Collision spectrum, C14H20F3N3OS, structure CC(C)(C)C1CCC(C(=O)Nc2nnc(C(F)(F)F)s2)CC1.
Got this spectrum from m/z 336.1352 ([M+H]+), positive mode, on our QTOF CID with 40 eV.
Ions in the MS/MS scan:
#MZ	Relative	assignment
69.0697	0.08	C5H9+
81.0696	0.17	C6H9+
83.0854	0.90	C6H11+
97.1010	0.12	C7H13+
149.9939	0.05
169.9998	1.00	C3H3F3N3S+
CCS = 181.9
